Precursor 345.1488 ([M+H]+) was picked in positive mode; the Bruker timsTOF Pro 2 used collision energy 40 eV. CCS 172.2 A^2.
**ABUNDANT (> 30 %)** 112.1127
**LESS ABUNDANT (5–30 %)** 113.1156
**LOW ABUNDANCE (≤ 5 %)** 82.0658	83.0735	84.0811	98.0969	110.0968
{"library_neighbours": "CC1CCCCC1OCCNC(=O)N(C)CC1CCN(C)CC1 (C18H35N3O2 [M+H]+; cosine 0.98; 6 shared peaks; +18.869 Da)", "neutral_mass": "344.1406", "candidate_formulas": "C15H24N2O5S (+2.7 ppm), C13H27ClFN2O3P (-4.8 ppm), C10H25ClN6O3S (+5.2 ppm), C21H17FN4 (-6.4 ppm); 71 CHNOPSFCl formulas within 10 ppm", "formula": "C15H24N2O5S", "fragments": "112.1127 C7H14N+", "groups": "carboxylic acid, tertiary amine, sulfonamide, piperidine, furan", "smiles": "Cc1oc(C)c(S(=O)(=O)N(C)CC2CCN(C)CC2)c1C(=O)O"}
